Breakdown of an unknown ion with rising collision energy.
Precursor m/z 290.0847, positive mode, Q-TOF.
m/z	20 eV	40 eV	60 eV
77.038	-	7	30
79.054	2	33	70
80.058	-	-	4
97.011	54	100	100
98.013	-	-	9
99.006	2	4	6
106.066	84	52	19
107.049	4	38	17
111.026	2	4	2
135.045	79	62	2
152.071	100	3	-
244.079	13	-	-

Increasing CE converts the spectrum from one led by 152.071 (C8H10NO2+) to one led by 97.011 (C5H5S+).
Question: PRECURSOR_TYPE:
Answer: [M+H]+
Question: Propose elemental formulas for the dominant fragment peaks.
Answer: 244.079 C14H14NOS+; 152.071 C8H10NO2+; 135.045 C8H7O2+; 107.049 C7H7O+; 106.066 C7H8N+; 97.011 C5H5S+; 79.054 C6H7+; 77.038 C6H5+
Question: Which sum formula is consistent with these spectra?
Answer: C15H15NO3S
Question: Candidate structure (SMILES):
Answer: O=C(CCc1cccs1)NC(C(=O)O)c1ccccc1
